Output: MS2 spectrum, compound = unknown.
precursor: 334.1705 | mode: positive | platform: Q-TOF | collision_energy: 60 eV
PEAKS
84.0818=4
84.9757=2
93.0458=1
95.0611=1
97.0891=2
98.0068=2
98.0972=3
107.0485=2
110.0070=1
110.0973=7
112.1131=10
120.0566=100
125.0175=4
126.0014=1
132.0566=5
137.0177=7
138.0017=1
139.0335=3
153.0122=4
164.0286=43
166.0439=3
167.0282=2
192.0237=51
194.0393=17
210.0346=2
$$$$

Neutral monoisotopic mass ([M+H]+): 334.1705 - 1.0073 = 333.1632 Da
34 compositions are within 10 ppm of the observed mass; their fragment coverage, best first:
C16H23N5OS +2.7 ppm, 99%
C14H25FN3O3P +4.4 ppm, 94%
C13H21F2N5O3 +5.9 ppm, 65%
C16H20FN5O2 +9.4 ppm, 65%
Result: C16H23N5OS explains the most MS/MS signal at +2.7 ppm, RDBE 8.
Going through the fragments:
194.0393 C8H8N3OS+, loss of C8H16N2
192.0237 C8H6N3OS+, loss of C8H18N2
164.0286 C7H6N3S+, loss of C9H18N2O
137.0177 C6H5N2S+, loss of C10H19N3O
112.1131 C7H14N+, loss of C9H10N4OS
Possible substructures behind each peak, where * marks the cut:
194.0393 *C(=O)c1csc(-c2cnn(C)c2)n1
192.0237 *C(=O)c1csc(-c2cnn(C)c2)n1
164.0286 *c1csc(-c2cnn(C)c2)n1
112.1131 *CC1CCCN(C)C1
Answer: C16H23N5OS, CN1CCCC(CN(C)C(=O)c2csc(-c3cnn(C)c3)n2)C1
